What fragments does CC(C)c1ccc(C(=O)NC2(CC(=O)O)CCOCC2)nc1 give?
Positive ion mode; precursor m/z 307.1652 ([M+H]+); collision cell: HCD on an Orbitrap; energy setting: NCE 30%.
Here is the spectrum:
# MINOR [<5%]
177.102 [C10H13N2O+],97.065 [C6H9O+],83.049 [C5H7O+],79.054 [C6H7+]
# MODERATE [5-30%]
247.144 [C14H19N2O2+],147.092 [C9H11N2+],138.091,125.060 [C7H9O2+],113.060 [C6H9O2+],71.049 [C4H7O+]
# MAJOR [>30%]
166.086,165.102 [C9H13N2O+]
